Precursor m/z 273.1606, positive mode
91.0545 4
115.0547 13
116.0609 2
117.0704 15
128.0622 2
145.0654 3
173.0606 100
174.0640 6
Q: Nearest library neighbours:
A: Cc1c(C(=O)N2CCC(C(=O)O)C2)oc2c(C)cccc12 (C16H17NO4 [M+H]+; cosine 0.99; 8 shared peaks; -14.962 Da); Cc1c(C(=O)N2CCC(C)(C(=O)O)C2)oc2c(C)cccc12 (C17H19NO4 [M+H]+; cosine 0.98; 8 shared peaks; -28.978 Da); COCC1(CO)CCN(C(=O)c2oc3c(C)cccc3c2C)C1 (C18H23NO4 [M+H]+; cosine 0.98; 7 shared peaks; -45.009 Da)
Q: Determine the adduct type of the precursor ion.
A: [M+H]+
Q: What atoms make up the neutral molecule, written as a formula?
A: C16H20N2O2
Q: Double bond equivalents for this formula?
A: 8
Q: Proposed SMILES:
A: Cc1c(C(=O)N2CCC(CN)C2)oc2c(C)cccc12
Q: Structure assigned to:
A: 1-[1-(3,7-dimethyl-1-benzofuran-2-carbonyl)pyrrolidin-3-yl]methanamine
Q: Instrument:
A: Bruker timsTOF Pro 2
Q: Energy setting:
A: 40 eV
